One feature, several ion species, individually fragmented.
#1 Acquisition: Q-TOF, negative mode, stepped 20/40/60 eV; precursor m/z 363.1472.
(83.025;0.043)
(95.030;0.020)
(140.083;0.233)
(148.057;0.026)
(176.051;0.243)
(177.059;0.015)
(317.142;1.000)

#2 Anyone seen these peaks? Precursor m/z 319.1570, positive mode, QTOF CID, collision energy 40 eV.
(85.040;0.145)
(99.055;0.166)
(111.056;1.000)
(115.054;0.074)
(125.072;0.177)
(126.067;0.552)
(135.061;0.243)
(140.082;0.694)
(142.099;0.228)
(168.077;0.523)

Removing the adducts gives 318.1490 from 363.1472 as [M+HCOO]-; 318.1497 from 319.1570 as [M+H]+.
Formula	C16H19FN4O2
Fragments	from the [M+HCOO]- precursor, 317.142 C16H18FN4O2-, 140.083 C6H10N3O-, 83.025 C3H3N2O-
Smiles	N1(C(=O)NC2CC2c2ccc(F)cc2)CCN2C(=O)NCC2C1
